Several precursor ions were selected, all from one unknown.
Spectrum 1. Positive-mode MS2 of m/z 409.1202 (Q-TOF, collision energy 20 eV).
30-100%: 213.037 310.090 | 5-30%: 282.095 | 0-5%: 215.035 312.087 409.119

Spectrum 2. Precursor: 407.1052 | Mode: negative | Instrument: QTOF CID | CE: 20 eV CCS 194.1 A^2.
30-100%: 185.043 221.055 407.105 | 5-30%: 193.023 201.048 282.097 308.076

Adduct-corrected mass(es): 408.1129 from 409.1202 as [M+H]+; 408.1125 from 407.1052 as [M-H]-.
Formula: C20H19F3N2O2S
Fragments: from the [M+H]+ precursor, 310.090 C18H16NO2S+, 282.095 C17H16NOS+
Smiles: O=C(NCC(F)(F)F)C1CCCN1C(=O)c1cc2c(s1)-c1ccccc1CC2
Name: 1-{4H,5H-naphtho[1,2-b]thiophene-2-carbonyl}-N-(2,2,2-trifluoroethyl)pyrrolidine-2-carboxamide
